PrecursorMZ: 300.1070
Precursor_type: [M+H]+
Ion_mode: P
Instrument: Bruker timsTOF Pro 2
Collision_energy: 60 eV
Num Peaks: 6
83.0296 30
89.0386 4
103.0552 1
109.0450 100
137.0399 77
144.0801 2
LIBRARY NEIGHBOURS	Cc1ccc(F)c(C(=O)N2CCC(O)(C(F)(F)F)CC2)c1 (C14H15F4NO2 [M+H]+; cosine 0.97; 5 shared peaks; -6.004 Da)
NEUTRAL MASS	299.0991
FORMULA	C14H18FNO3S
DIAGNOSTIC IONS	109.0450 = fluorobenzyl
RDBE	6
SMILES	Cc1ccc(C(=O)N2CCS(=O)(=O)C(C)(C)C2)c(F)c1
